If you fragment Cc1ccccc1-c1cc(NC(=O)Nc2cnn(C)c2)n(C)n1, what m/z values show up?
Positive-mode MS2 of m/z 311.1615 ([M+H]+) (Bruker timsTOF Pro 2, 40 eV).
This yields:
```text
[214.098,100]
[188.119,36]
[83.024,13]
[171.092,7]
[173.095,7]
[130.065,7]
[132.079,6]
[159.056,5]
```
